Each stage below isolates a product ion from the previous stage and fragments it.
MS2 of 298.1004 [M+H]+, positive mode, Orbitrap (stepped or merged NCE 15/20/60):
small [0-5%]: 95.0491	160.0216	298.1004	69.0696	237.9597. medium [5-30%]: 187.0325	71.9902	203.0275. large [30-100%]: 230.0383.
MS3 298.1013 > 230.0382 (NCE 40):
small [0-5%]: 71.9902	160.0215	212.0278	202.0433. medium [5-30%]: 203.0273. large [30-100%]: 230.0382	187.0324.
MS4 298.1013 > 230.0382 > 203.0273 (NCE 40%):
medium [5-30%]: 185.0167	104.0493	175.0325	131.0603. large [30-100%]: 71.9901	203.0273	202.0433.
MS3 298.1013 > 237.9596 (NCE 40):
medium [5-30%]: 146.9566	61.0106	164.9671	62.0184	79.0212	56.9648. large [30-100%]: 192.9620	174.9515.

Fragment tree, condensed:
C16H16N3OS+ -(C5H8)-> C11H8N3OS+ -(CHN)-> C10H7N2OS+
From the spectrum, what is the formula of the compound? C16H15N3OS
Resolved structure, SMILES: CC(C)=CCn1cnc2c(-c3ccccc3)nsc2c1=O
